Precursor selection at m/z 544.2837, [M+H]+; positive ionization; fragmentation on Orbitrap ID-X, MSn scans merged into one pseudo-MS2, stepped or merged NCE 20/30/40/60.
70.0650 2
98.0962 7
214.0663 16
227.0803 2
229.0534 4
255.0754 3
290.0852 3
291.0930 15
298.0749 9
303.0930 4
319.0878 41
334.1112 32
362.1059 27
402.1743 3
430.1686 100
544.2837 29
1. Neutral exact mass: 543.2769
2. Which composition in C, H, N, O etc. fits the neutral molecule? C27H35F2N7O3
3. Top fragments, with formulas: 430.1686 C21H22F2N5O3+, 362.1059 C16H14F2N5O3+, 334.1112 C15H14F2N5O2+
4. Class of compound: Organoheterocyclic compounds > Pyrimidodiazepines
5. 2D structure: COc1cc(C(=O)NC2CCN(C)CC2)ccc1Nc1ncc2c(n1)N(C1CCCC1)CC(F)(F)C(=O)N2C
